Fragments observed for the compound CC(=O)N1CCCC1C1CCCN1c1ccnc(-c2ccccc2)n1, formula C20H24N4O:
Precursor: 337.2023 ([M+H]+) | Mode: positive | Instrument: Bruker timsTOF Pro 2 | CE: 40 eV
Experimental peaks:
184.088/100; 337.202/34; 124.113/30; 172.087/21; 197.095/21; 225.125/16; 79.054/11; 107.086/10; 105.071/9; 295.191/8; 224.119/8; 196.087/7; 155.061/6; 70.065/6; 156.067/6; 266.165/4; 82.065/4
